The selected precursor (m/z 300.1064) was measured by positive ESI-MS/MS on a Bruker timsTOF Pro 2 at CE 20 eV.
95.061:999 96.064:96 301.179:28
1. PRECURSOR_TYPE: [M+H]+
2. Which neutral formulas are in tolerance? C12H12F3N5O (-0.9 ppm), C15H11F2N5 (+2.9 ppm), C9H14ClN9O (-6.2 ppm); 34 CHNOPSFCl formulas within 10 ppm
3. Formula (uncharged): C15H11F2N5
4. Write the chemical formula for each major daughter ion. 95.061 C5H7N2+
5. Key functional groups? nitrile, benzene ring, pyridine, pyrazole, aryl fluoride
6. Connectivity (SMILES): Cn1cc(CNc2c(C#N)cnc3c(F)cc(F)cc23)cn1
